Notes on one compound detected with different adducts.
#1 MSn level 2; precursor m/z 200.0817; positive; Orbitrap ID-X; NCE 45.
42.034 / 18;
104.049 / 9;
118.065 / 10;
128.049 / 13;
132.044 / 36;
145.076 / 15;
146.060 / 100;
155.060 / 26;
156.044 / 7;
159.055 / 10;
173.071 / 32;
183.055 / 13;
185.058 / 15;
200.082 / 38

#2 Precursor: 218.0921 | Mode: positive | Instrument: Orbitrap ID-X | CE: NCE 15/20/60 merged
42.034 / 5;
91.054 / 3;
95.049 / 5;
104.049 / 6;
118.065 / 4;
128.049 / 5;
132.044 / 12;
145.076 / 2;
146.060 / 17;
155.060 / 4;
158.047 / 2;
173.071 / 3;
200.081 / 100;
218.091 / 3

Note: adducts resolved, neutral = 217.0850 from 200.0817 as [M+H-H2O]+; 217.0848 from 218.0921 as [M+H]+.
1. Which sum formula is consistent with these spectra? C11H11N3O2
2. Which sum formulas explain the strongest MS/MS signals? from the [M+H-H2O]+ precursor, 185.058 C10H7N3O+, 183.055 C11H7N2O+, 155.060 C10H7N2+
3. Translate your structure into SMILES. Cn1cc(Nc2ccccc2)c(C(=O)O)n1
